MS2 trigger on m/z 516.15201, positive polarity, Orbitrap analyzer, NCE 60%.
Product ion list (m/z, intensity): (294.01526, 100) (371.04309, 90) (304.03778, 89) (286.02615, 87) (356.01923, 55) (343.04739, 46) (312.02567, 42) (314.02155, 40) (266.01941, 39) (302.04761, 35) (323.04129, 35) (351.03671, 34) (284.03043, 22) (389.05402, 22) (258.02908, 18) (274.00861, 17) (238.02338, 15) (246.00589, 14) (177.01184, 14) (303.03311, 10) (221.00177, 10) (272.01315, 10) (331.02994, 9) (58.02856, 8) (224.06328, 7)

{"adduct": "[M+H]+", "formula": "C21H24F3N5O5S", "smiles": "Cc1[nH]nc(C(F)(F)F)c1Cc1sc2c(c1C(=O)N1CC(C)(O)CO1)c(=O)n(C)c(=O)n2C(C)C"}
